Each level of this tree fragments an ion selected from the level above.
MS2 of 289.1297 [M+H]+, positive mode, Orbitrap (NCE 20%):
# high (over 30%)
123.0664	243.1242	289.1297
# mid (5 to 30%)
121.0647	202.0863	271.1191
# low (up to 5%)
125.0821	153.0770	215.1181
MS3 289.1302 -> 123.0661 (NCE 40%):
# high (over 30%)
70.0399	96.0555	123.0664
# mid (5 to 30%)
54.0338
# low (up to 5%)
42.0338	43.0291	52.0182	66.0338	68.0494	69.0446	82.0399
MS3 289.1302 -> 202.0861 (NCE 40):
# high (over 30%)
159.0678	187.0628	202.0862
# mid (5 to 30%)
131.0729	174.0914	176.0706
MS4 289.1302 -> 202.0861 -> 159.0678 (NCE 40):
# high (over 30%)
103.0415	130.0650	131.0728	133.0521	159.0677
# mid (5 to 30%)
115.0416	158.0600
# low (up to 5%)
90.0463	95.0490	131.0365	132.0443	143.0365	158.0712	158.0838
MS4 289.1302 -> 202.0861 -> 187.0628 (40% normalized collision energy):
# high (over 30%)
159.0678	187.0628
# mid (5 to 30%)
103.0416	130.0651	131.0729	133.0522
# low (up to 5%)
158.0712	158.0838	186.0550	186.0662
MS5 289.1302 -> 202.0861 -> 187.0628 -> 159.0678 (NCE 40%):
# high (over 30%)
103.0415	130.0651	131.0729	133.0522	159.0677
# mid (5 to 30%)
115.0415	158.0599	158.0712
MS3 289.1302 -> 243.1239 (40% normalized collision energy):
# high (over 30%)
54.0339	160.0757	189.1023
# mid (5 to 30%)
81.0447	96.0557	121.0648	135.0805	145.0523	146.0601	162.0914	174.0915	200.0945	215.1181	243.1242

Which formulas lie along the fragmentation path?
C14H17N4O3+ -(C9H10O3)-> C5H7N4+
C14H17N4O3+ -(C2H5N3O)-> C12H12NO2+ -(C2H3O)-> C10H9NO+
C14H17N4O3+ -(C2H5N3O)-> C12H12NO2+ -(CH3)-> C11H9NO2+ -(CO)-> C10H9NO+
C14H17N4O3+ -(CH2O2)-> C13H15N4O+
What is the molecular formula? C14H16N4O3. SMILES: N1(C(=O)C(O)c2cccc(OC)c2)CCn2cnnc2C1.
